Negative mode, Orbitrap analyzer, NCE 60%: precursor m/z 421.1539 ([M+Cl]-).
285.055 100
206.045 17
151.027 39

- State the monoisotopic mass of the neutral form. 386.1842
- Candidate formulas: C21H26N2O5 (+0.8 ppm), C18H27FN2O6 (-2.1 ppm), C17H30F3O4P (+2.9 ppm); 39 CHNOPSFCl formulas within 5 ppm
- Predicted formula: C21H26N2O5
- Structure, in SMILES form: COc1ccc(CC(C)(C)NCC(O)c2cc(O)cc3c2OCC(=O)N3)cc1
- Identified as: Olodaterol
